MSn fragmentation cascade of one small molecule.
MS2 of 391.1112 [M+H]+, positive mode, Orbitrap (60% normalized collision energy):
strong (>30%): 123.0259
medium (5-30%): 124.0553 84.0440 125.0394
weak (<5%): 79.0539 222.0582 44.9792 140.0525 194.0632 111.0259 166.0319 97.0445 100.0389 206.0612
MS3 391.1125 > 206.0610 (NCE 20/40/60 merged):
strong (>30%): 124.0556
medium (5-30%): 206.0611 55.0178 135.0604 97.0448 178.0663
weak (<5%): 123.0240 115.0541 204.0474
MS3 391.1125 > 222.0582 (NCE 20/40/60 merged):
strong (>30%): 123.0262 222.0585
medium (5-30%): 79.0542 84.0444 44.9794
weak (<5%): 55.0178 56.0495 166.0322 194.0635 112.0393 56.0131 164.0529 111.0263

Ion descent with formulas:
C19H20FN2O4S+ -(C8H11NO2S)-> C11H9FNO2+
C19H20FN2O4S+ -(C8H8FNO2)-> C11H12NO2S+
Composition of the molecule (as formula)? C19H19FN2O4S
Which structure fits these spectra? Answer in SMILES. O=C(O)C(NC(=O)CCC(=O)N1CCc2sccc2C1)c1ccccc1F
